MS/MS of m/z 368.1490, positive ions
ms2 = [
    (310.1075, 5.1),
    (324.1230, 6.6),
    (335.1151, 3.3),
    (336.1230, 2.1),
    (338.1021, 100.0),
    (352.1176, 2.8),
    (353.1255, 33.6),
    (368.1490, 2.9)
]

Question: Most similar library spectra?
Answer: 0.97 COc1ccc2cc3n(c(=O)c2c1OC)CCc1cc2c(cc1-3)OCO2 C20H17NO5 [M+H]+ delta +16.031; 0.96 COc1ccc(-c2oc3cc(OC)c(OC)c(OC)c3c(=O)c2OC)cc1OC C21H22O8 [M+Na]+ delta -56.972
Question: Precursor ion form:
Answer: [M+H]+
Question: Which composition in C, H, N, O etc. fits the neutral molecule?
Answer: C21H21NO5
Question: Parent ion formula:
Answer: C21H22NO5+
Question: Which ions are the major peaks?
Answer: 353.1255 C20H19NO5+; 338.1021 C19H16NO5+; 335.1151 C20H17NO4+; 324.1230 C19H18NO4+; 310.1075 C18H16NO4+
Question: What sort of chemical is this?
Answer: Isoquinolines and derivatives
Question: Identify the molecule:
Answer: Oxypalmatine
Question: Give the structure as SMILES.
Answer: COc1cc2c(cc1OC)-c1cc3ccc(OC)c(OC)c3c(=O)n1CC2
Question: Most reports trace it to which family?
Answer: Menispermaceae
Question: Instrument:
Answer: Orbitrap ID-X
Question: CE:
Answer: NCE 45
